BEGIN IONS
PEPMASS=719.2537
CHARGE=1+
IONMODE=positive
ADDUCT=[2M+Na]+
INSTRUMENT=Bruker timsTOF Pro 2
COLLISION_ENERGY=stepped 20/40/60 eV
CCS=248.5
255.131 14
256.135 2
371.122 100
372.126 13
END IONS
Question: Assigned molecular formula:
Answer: C15H22F2N2O3S
